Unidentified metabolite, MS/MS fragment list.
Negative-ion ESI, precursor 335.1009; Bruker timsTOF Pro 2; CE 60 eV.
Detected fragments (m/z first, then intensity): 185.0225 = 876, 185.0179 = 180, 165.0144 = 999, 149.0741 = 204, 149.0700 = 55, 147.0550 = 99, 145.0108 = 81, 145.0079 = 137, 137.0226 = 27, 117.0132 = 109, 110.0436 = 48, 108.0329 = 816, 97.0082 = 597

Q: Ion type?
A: [M-H]-
Q: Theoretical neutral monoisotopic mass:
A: 336.1086
Q: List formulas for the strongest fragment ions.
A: 185.0225 C9H4F3O-; 108.0329 C5H4N2O-; 97.0082 C8H-
Q: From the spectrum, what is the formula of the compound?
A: C17H15F3N2O2
Q: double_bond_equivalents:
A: 10
Q: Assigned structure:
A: CC1CN(C(=O)Cc2cccc(C(F)(F)F)c2)c2cccnc2O1
